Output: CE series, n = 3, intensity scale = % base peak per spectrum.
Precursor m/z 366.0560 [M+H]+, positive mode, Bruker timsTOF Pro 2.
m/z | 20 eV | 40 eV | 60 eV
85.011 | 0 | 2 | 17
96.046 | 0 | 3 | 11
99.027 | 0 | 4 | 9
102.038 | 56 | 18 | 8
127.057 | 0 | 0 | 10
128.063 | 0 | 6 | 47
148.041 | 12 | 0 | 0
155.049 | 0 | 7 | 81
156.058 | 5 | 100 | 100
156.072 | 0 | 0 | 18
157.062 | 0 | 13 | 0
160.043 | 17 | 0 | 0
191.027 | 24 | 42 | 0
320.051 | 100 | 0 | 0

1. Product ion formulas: 320.051 C16H15ClNO2S+; 191.027 C11H8ClO+; 160.043 C6H10NO2S+; 155.049 C11H7O+; 128.063 C10H8+; 102.038 C4H8NS+; 96.046 C5H6NO+; 85.011 C4H5S+
2. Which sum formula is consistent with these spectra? C17H16ClNO4S
3. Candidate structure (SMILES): c1cc(Cl)c2ccccc2c1OCC(=O)NC1(C(=O)O)CCSC1
4. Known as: 3-{2-[(4-chloronaphthalen-1-yl)oxy]acetamido}thiolane-3-carboxylic acid
